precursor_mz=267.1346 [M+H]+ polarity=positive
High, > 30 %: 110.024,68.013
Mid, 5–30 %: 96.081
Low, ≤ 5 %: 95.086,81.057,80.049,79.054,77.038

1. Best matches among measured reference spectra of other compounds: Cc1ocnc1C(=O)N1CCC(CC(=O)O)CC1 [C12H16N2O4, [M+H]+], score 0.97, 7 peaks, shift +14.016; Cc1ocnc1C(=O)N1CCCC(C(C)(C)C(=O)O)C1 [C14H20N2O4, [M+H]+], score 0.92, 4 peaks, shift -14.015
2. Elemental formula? C13H18N2O4
3. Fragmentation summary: 110.024 C5H4NO2+, 96.081 C6H10N+, 68.013 C3H2NO+
4. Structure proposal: O=C(O)CCC1CCCN(C(=O)c2ncoc2C)C1
5. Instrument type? Bruker timsTOF Pro 2
6. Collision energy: 60 eV
7. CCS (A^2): 155.5
